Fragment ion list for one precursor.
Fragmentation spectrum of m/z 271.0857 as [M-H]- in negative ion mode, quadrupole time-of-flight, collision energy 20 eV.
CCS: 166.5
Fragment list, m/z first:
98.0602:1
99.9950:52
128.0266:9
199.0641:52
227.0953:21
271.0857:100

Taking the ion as [M-H]-, the neutral mass is 271.0857 + 1.0073 = 272.0930 Da.
Exam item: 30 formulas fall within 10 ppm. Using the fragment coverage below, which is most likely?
C12H17ClN2O3 +0.8 ppm, 100%
C11H17N2O4P +1.4 ppm, 100%
C10H13FN4O4 +3.3 ppm, 100%
C13H12N4O3 +7.5 ppm, 100%
C13H12N4O3 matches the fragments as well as C12H17ClN2O3; still, the formula is C12H17ClN2O3 (+0.8 ppm, RDBE 5).
Fragments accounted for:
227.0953 C11H16ClN2O-, loss of carbon dioxide (CO2)
199.0641 C9H12ClN2O-, loss of C3H4O2
128.0266 C6H7ClN-, loss of C6H9NO3
99.9950 C4H3ClN-, loss of C8H13NO3
Interpreted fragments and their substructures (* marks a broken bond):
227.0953 *C(NC(=O)c1cc(Cl)cn1CC)C(C)C
199.0641 *C(NC(=O)c1cc(Cl)cn1*)C(C)C
128.0266 *c1cc(Cl)cn1CC
99.9950 *c1cc(Cl)cn1*
Thus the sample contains (2R)-2-[(4-chloro-1-ethyl-1H-pyrrol-2-yl)formamido]-3-methylbutanoic acid (C12H17ClN2O3), drawn as CCn1cc(Cl)cc1C(=O)NC(C(=O)O)C(C)C.
